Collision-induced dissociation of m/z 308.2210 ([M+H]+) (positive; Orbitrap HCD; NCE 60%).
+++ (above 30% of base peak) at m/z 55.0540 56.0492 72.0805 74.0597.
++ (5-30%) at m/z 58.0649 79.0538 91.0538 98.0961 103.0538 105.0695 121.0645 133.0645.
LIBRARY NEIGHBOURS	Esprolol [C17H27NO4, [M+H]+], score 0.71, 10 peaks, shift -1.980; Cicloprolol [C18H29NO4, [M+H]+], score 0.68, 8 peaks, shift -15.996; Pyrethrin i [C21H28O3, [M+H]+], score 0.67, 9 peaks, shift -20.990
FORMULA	C18H29NO3
CLASS	Benzenoids > Phenols > Tyrosols and derivatives
SMILES	CC(C)NCC(O)COc1ccc(CCOCC2CC2)cc1
NAME	Levobetaxolol
